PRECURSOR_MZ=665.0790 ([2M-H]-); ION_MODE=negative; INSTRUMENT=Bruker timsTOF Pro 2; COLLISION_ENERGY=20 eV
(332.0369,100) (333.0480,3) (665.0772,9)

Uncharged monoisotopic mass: 333.0438
Chemical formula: C13H16ClNO5S
Identify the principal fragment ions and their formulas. 332.0369 C13H15ClNO5S-
